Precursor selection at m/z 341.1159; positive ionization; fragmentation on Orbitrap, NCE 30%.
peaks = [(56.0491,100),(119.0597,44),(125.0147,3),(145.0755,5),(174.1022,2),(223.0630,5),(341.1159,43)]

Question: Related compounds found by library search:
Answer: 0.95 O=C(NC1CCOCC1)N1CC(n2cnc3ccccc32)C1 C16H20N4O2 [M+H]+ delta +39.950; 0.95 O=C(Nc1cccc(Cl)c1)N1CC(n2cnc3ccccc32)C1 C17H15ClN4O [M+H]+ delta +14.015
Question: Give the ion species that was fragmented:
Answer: [M+H]+
Question: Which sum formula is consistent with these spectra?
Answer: C18H17ClN4O
Question: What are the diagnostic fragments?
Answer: 125.0147 = chlorobenzyl
Question: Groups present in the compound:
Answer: urea, benzene ring, imidazole, aryl chloride
Question: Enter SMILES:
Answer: O=C(NCc1ccc(Cl)cc1)N1CC(n2cnc3ccccc32)C1
